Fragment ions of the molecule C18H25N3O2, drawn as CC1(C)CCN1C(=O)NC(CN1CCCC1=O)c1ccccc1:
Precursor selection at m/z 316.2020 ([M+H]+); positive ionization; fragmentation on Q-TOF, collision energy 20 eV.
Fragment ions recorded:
{"ms2": [[188.1078, 100.0], [205.1340, 9.4], [231.1135, 38.0], [316.2027, 8.4]]}
CCS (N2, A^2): 254.0
